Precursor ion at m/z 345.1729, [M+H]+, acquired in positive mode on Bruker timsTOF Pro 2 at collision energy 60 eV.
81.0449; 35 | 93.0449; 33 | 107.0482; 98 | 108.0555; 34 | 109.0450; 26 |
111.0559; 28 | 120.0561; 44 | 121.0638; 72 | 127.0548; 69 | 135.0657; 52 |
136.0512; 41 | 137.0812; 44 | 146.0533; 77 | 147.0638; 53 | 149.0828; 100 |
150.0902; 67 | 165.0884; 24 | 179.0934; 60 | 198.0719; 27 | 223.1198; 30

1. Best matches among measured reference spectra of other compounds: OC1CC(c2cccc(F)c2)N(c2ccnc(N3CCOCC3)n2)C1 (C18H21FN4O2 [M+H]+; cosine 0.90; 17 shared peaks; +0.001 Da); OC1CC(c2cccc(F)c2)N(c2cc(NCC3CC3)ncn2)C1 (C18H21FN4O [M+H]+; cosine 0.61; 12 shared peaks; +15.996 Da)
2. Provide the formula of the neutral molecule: C18H21FN4O2
3. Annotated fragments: 223.1198 C10H15N4O2+, 146.0533 C10H7F+, 137.0812 C6H9N4+, 135.0657 C6H7N4+, 127.0548 C10H7+, 120.0561 C6H6N3+, 108.0555 C5H6N3+, 81.0449 C4H5N2+
4. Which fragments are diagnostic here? 109.0450 = fluorobenzyl
5. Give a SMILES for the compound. OC1CC(c2ccc(F)cc2)N(c2ccnc(N3CCOCC3)n2)C1
